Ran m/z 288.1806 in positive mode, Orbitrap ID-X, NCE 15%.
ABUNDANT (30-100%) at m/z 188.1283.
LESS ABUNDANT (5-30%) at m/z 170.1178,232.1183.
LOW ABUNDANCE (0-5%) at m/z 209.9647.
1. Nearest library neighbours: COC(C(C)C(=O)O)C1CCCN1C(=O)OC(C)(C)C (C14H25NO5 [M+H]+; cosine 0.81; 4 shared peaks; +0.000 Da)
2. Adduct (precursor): [M+H]+
3. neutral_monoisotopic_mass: 287.1733
4. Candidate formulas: C10H21F4N5 (+0.1 ppm), C14H25NO5 (+0.2 ppm), C15H26FNOS (+4.9 ppm); 5 CHNOPSFCl formulas within 5 ppm
5. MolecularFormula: C14H25NO5
6. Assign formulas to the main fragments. 232.1183 C10H18NO5+; 188.1283 C9H18NO3+; 170.1178 C9H16NO2+
7. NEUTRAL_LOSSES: C4H8 (butene) to 232.1183, C5H8O2 (a Boc group, as isobutene + CO2) to 188.1283
8. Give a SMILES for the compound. COC(=O)C(C)C(O)C1CCCN1C(=O)OC(C)(C)C
9. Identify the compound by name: N-Boc-dolaproine-methyl
